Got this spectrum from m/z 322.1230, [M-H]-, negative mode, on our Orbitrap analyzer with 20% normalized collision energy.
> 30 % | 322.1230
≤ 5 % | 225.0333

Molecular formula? C15H21N3O3S. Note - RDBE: 7. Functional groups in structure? amide; tertiary amine; sulfonamide; benzene ring; pyrrolidine. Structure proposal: CC(=O)Nc1ccc(S(=O)(=O)N2CC(N3CCCC3)C2)cc1.
